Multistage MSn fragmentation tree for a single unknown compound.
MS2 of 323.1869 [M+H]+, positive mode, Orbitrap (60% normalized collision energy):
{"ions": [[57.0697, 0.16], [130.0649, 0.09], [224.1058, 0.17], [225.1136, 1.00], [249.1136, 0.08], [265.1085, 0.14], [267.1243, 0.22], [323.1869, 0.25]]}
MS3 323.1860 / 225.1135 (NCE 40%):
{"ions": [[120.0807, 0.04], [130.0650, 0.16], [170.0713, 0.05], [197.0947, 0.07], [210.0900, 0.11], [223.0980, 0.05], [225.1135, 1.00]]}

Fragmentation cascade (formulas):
C19H23N4O+, minus C6H10O gives C13H13N4+
- So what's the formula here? C19H22N4O
- Give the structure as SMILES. Cc1c(-c2cccc(NC(=O)CC(C)(C)C)c2)nc2ncccn12
